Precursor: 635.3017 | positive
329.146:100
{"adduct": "[2M+Na]+", "formula": "C14H21F3N2O2", "precursor_ion": "C28H42F6N4NaO4+", "rdbe": "4", "instrument": "Bruker timsTOF Pro 2", "collision_energy": "20/40/60 eV combined", "ccs": "237.1"}
